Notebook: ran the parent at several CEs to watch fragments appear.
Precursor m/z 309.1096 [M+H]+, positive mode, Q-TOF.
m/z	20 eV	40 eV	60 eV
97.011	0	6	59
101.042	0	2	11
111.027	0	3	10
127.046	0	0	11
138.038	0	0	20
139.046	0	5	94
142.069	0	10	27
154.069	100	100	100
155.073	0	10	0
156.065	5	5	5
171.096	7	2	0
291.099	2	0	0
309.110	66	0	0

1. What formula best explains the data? C15H20N2OS2
2. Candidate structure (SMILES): CCc1nc(CCNC(=O)CCc2ccsc2)sc1C
